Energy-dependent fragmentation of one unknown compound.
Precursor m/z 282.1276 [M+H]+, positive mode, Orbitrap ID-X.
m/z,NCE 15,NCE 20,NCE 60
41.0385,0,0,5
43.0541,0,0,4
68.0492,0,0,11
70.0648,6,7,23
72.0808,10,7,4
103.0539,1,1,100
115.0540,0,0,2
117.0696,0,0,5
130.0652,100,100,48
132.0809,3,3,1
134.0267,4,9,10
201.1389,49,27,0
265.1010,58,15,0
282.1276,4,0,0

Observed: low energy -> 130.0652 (C9H8N+) base peak; high energy -> 103.0539 (C8H7+) base peak.
1. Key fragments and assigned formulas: 265.1010 C13H17N2O2S+, 134.0267 C4H8NO2S+, 130.0652 C9H8N+, 103.0539 C8H7+, 72.0808 C4H10N+, 70.0648 C4H8N+, 68.0492 C4H6N+
2. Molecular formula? C13H19N3O2S
3. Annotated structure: NC1c2ccccc2CC1NS(=O)(=O)N1CCCC1
